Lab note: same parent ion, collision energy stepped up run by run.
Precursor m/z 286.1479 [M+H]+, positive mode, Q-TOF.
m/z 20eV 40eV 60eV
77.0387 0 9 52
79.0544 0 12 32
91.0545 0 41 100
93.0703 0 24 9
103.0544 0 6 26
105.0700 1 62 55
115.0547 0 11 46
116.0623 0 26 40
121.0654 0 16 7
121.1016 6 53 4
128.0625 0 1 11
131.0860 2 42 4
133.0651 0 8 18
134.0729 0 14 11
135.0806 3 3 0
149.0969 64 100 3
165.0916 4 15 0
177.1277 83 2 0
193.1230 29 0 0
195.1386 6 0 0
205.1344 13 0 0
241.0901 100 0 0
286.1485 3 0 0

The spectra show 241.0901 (C12H17O3S+) as the strongest signal at low energy, with 91.0545 (C7H7+) taking its place at high energy.
1. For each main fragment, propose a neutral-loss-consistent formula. 241.0901 C12H17O3S+, 177.1277 C12H17O+, 149.0969 C10H13O+, 134.0729 C9H10O+, 133.0651 C9H9O+, 131.0860 C10H11+, 128.0625 C10H8+, 121.1016 C9H13+
2. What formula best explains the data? C14H23NO3S
3. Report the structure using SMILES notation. CCOc1cc(C)c(S(=O)(=O)N(C)C)cc1C(C)C
